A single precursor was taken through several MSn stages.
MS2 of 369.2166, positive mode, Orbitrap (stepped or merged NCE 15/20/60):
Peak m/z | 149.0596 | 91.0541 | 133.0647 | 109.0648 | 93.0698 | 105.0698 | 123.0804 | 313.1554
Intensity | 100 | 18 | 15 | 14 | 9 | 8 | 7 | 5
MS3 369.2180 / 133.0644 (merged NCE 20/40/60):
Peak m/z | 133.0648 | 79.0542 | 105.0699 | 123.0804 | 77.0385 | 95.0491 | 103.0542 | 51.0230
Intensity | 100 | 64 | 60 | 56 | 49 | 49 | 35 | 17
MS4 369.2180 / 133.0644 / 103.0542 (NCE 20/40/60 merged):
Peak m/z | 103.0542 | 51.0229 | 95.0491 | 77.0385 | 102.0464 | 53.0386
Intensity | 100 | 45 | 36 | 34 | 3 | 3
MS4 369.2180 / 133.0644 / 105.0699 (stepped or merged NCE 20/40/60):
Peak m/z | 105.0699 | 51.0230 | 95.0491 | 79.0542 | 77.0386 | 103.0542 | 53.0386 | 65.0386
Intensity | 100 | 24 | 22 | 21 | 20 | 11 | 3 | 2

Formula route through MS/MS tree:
C22H29N2O3+, minus C13H20N2O2 gives C9H9O+, minus CH2O gives C8H7+
C22H29N2O3+, minus C13H20N2O2 gives C9H9O+, minus CO gives C8H9+
Selected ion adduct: [M+H]+. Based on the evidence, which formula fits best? C22H28N2O3. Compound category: Benzene and substituted derivatives / Benzoic acids and derivatives. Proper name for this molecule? Methoxyfenozide. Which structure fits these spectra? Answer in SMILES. COc1cccc(C(=O)NN(C(=O)c2cc(C)cc(C)c2)C(C)(C)C)c1C.
